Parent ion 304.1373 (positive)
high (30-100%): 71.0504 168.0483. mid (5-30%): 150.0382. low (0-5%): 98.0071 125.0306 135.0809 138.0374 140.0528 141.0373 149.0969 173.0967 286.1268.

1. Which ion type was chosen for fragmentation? [M+H]+
2. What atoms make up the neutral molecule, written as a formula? C17H21NO2S
3. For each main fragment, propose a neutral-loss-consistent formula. 168.0483 C8H10NOS+; 150.0382 C8H8NS+; 71.0504 C4H7O+
4. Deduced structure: Cc1cc(C)c(C)c(OCc2csc(C3CCCO3)n2)c1
5. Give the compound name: 2-(oxolan-2-yl)-4-[(2,3,5-trimethylphenoxy)methyl]-1,3-thiazole
6. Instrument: Bruker timsTOF Pro 2
7. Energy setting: 40 eV
8. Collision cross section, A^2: 171.1
